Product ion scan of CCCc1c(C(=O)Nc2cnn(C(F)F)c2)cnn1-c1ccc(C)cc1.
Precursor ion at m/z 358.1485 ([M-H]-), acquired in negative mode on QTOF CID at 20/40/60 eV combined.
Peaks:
m_z <- c(92.0259, 92.0512, 106.0667, 199.1247, 291.1259, 338.1424, 358.1485)
intensity <- c(8, 7, 20, 40, 9, 7, 100)
ion <- c("C4H2N3-", NA, NA, NA, "C17H15N4O-", "C18H17FN5O-", "C18H18F2N5O-")
